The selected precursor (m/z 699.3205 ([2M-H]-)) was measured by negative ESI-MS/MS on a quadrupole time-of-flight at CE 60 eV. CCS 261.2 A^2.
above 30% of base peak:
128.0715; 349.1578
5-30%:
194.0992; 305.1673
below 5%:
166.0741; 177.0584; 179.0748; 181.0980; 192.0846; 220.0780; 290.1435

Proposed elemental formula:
C18H23FN2O4
Major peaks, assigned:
305.1673 C17H22FN2O2-, 194.0992 C11H13FNO-, 181.0980 C9H13N2O2-, 128.0715 C6H10NO2-
How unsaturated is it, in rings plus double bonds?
8
Resolved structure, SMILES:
Cc1cc(C(=O)N(C)CC(=O)N2CCC(C(=O)O)CC2)cc(C)c1F
